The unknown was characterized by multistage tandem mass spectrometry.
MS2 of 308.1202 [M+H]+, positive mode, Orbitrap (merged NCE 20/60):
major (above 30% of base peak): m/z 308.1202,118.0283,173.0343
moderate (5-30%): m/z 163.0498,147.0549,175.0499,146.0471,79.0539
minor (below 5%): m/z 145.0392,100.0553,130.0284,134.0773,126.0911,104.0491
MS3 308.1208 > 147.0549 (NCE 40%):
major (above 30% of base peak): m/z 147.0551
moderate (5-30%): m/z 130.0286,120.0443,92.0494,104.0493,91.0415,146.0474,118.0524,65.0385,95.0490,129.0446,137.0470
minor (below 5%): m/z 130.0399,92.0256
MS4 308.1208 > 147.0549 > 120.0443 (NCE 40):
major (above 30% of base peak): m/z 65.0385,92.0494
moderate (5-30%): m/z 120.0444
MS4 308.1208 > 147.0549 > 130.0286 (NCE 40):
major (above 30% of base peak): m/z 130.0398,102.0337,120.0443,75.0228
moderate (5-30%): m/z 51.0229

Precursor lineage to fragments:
C15H16F2N3O2+ -(C7H9F2NO)-> C8H7N2O+ -(CHN)-> C7H6NO+
C15H16F2N3O2+ -(C7H9F2NO)-> C8H7N2O+ -(H3N)-> C8H4NO+
Give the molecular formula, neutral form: C15H15F2N3O2
Any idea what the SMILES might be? O=C(c1ccc2c(=O)[nH]cnc2c1)N1CCC(C(F)F)CC1
